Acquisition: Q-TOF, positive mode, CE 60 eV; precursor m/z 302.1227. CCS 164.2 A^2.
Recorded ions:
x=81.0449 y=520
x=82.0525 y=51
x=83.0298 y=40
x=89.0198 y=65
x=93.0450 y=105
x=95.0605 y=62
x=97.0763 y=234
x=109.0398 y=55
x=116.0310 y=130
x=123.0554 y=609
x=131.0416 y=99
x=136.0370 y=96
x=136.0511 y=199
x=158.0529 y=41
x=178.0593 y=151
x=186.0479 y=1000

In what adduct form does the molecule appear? [M+H]+. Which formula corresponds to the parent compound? C12H14F3N5O. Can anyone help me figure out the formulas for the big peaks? 186.0479 C7H6F2N3O+, 178.0593 C6H7F3N3+, 136.0511 C6H6N3O+, 131.0416 C5H5F2N2+, 123.0554 C6H7N2O+, 97.0763 C5H9N2+, 93.0450 C5H5N2+, 81.0449 C4H5N2+. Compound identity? N-[1,4-dimethyl-3-(trifluoromethyl)-1H-pyrazol-5-yl]-1,3-dimethyl-1H-pyrazole-5-carboxamide. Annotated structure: Cc1cc(C(=O)Nc2c(C)c(C(F)(F)F)nn2C)n(C)n1.
